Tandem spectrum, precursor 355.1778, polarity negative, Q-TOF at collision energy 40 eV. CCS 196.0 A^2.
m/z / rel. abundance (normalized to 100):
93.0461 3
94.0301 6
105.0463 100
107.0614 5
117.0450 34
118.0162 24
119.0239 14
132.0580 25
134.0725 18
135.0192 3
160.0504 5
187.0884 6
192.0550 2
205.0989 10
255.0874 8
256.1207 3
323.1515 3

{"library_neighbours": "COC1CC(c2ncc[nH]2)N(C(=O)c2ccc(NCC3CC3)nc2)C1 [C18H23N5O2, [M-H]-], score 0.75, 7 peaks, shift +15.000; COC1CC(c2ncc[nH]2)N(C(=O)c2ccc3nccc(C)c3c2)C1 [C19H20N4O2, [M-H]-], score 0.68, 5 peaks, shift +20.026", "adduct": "[M-H]-", "formula": "C19H24N4O3", "fragments": "255.0874 C13H11N4O2-, 205.0989 C11H13N2O2-, 134.0725 C7H8N3-, 132.0580 C7H6N3-, 119.0239 C6H3N2O-, 118.0162 C6H2N2O-, 117.0450 C7H5N2-, 105.0463 C6H5N2-", "smiles": "COC1CC(c2ncc[nH]2)N(C(=O)c2ccc(OC3CCCC3)nc2)C1"}
